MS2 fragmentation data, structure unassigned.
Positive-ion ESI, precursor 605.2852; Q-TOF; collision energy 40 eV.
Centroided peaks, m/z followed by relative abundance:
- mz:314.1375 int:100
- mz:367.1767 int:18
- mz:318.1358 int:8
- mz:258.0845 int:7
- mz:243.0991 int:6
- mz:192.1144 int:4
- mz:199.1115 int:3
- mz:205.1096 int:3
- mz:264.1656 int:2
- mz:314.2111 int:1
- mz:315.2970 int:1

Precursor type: [2M+Na]+. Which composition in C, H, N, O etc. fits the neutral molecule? C16H21NO4. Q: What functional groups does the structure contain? carboxylic acid; amide; benzene ring. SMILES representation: c1(C2OCCCC2C(=O)N(C)CC(=O)O)ccc(C)cc1.
